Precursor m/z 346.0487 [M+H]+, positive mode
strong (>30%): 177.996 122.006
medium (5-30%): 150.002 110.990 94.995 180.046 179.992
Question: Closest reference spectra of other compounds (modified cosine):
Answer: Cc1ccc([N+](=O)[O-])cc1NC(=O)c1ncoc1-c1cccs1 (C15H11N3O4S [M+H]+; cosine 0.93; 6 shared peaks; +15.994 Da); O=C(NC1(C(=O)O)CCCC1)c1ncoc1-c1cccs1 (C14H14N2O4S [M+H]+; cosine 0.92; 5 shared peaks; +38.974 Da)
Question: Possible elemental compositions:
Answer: C15H11N3O5S (-1.5 ppm), C9H17Cl2N5O3S (-4.3 ppm), C11H4F5N7O (+4.9 ppm); 108 CHNOPSFCl formulas within 10 ppm
Question: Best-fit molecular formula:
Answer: C15H11N3O5S
Question: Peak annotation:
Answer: 177.996 C8H4NO2S+, 150.002 C7H4NOS+, 122.006 C6H4NS+
Question: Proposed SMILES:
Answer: n1coc(-c2cccs2)c1C(=O)Nc1cc([N+](=O)[O-])ccc1OC
Question: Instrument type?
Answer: Bruker timsTOF Pro 2
Question: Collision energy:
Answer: 20/40/60 eV combined
Question: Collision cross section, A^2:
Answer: 175.9
